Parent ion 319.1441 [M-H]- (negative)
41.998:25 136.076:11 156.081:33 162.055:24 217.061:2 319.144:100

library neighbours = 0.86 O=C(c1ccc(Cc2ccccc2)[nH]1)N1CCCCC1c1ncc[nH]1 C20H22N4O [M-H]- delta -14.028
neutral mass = 320.1525
formula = C20H20N2O2
smiles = O=C(NCCc1ccc(O)cc1)C(c1ccccc1)n1cccc1
instrument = Orbitrap ID-X
collision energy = NCE 20%
